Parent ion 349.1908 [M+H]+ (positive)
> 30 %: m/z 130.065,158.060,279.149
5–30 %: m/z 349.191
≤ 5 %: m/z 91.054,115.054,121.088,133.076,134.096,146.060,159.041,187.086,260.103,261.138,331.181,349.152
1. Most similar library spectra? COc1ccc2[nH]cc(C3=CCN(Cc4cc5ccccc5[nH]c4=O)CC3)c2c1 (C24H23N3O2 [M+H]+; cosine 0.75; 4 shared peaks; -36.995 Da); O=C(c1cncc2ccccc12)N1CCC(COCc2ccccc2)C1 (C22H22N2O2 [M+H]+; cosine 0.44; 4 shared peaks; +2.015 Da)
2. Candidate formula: C22H24N2O2
3. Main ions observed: 279.149 C18H19N2O+, 158.060 C10H8NO+, 130.065 C9H8N+
4. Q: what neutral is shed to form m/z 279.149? C4H6O
5. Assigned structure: Cc1ccc(N(Cc2cc3ccccc3[nH]c2=O)C(=O)CCC)cc1C
6. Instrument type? Orbitrap ID-X
7. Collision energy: stepped or merged NCE 20/30/60
